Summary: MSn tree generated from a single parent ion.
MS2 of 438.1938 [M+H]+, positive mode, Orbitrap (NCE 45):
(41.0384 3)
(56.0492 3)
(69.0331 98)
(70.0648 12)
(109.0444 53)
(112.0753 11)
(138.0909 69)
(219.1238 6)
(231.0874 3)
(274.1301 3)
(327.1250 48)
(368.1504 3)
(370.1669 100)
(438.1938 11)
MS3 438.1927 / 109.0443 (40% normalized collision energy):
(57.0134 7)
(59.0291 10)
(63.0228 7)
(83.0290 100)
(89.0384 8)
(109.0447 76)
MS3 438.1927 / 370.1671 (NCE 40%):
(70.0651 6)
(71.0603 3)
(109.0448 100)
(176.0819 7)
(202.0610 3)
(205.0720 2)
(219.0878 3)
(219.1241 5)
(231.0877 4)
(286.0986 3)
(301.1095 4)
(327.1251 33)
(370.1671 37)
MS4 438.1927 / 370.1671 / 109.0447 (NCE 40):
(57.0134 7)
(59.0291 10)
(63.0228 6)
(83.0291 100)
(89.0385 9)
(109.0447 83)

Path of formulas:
C23H25FN5O3+, minus C16H19N5O3 gives C7H6F+
C23H25FN5O3+, minus C4H4O gives C19H21FN5O2+, minus C12H15N5O2 gives C7H6F+
formula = C23H24FN5O3
smiles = c1cnc2c(c1N1CCN(C(=O)C3CC3)CC1)c(=O)n(Cc1ccccc1F)c(=O)n2C
